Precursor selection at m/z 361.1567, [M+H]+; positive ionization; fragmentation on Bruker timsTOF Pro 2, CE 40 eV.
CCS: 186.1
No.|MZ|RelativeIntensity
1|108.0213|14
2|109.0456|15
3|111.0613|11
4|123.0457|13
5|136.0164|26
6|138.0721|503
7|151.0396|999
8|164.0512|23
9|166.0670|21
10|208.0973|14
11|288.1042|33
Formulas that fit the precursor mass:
C19H21FN2O4 (+2.5 ppm), C15H20N8OS (+3.7 ppm), C13H30FN2O2PS2 (+6.6 ppm), C12H18F2N8O3 (+6.7 ppm); 86 CHNOPSFCl formulas within 10 ppm
Molecular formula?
C19H21FN2O4
Fragmentation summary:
288.1042 C16H15FNO3+, 138.0721 C8H9FN+
Unsaturation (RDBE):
10
Q: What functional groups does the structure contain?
amide, methoxy, benzene ring, aryl fluoride
Suggested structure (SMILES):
COc1cccc(C(=O)N(C)C)c1OCC(=O)Nc1ccc(C)c(F)c1
Substance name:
2-{[(3-fluoro-4-methylphenyl)carbamoyl]methoxy}-3-methoxy-N,N-dimethylbenzamide
